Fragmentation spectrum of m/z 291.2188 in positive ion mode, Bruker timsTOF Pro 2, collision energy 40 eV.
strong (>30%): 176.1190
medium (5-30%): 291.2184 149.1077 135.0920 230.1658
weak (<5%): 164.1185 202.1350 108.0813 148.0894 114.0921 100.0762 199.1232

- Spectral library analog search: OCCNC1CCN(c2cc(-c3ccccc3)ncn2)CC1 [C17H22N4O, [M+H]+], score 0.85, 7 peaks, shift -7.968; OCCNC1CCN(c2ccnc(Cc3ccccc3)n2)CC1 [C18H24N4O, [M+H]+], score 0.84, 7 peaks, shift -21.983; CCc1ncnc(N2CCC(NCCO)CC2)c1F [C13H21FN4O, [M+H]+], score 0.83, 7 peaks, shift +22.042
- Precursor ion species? [M+H]+
- Which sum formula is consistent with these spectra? C16H26N4O
- Molecular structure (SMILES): Cc1nc2c(c(N3CCC(NCCO)CC3)n1)CCCC2
- Name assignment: 2-{[1-(2-methyl-5,6,7,8-tetrahydroquinazolin-4-yl)piperidin-4-yl]amino}ethan-1-ol
